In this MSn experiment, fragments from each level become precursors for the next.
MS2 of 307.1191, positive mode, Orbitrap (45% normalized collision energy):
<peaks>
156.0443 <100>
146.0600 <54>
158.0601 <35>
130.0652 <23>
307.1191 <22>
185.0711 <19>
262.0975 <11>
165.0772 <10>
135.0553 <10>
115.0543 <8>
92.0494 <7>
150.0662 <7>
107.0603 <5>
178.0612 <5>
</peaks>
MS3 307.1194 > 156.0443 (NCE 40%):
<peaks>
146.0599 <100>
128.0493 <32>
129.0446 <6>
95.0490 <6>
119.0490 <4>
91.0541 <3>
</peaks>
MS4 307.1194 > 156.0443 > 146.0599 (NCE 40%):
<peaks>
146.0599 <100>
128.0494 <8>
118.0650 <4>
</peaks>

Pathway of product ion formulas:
C17H15N4O2+ -(C7H9N3O)-> C10H6NO+
Q: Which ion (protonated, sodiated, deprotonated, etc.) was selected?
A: [M+H]+
Q: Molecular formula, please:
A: C17H14N4O2
Q: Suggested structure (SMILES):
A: c1(=O)[nH]cnc2c1CCN(C(=O)c1cncc3ccccc13)C2
Q: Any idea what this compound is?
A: 7-(isoquinoline-4-carbonyl)-3H,4H,5H,6H,7H,8H-pyrido[3,4-d]pyrimidin-4-one
